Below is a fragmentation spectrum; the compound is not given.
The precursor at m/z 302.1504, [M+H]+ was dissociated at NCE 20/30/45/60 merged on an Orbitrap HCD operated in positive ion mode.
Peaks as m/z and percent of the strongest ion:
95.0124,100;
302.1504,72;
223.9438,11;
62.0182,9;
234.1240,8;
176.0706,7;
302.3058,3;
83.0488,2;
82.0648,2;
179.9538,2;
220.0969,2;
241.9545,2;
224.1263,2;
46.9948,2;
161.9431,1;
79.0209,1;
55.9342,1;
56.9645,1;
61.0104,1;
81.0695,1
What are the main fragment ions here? 234.1240 C12H16N3O2+; 176.0706 C10H10NO2+; 95.0124 C5H3O2+. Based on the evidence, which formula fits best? C16H19N3O3. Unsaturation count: 9. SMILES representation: O=C(c1ccco1)N1CCC(Cc2nc(C3CC3)no2)CC1. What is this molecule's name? 4-[(3-cyclopropyl-1,2,4-oxadiazol-5-yl)methyl]-1-(furan-2-carbonyl)piperidine.
